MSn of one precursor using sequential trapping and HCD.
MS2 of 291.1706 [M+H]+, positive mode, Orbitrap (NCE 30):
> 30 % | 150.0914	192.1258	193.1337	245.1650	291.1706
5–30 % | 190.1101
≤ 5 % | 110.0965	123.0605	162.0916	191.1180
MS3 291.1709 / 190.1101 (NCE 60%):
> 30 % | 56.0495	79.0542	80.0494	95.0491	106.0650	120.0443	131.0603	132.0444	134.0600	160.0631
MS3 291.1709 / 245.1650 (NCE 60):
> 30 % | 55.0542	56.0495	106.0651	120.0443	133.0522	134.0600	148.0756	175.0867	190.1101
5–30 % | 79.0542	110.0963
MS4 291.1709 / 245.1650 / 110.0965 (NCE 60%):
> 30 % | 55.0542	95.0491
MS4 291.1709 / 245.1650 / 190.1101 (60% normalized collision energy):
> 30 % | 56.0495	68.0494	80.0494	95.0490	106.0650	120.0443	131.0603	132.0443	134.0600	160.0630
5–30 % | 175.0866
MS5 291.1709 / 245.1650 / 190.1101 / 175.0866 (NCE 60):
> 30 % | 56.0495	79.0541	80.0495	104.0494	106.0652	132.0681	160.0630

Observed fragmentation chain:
C16H23N2O3+, minus C5H9O2 gives C11H14N2O+
C16H23N2O3+, minus CH2O2 gives C15H21N2O+, minus C8H9NO gives C7H12N+
C16H23N2O3+, minus CH2O2 gives C15H21N2O+, minus C4H7 gives C11H14N2O+, minus CH3 gives C10H11N2O+
What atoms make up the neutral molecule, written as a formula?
C16H22N2O3
SMILES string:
COc1ccccc1N1CCN(C(C(=O)O)C2CC2)CC1
